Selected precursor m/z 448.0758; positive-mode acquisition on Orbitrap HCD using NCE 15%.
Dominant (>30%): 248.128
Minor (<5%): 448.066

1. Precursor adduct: [M+H]+
2. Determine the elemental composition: C21H22BrNO5
3. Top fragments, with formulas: 248.128 C14H18NO3+
4. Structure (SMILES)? CCOC(=O)C1=C(CC)NC2=C(C(=O)CCC2)C1c1cc2c(cc1Br)OCO2
